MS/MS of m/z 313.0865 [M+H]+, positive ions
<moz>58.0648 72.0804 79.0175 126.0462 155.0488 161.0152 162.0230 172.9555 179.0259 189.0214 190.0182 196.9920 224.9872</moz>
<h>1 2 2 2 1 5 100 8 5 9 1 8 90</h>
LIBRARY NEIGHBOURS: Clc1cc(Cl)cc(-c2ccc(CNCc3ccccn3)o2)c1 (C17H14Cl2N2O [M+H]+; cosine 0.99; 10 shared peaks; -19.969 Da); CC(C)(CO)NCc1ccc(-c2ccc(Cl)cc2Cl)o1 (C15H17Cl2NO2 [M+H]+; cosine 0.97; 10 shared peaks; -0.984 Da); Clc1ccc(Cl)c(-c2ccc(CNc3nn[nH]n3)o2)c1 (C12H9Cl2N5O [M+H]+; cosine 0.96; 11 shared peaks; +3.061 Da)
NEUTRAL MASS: 312.0796
CANDIDATE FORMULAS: C8H11F3N6O4 (-0.5 ppm), C15H18Cl2N2O (-1.3 ppm), C10H18Cl2F4N2 (+2.9 ppm), C9H7F3N10 (-4.8 ppm); 34 CHNOPSFCl formulas within 5 ppm
FORMULA: C15H18Cl2N2O
SMILES: CN(C)CCNCc1ccc(-c2cc(Cl)cc(Cl)c2)o1
INSTRUMENT: Orbitrap ID-X
COLLISION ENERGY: NCE 60%
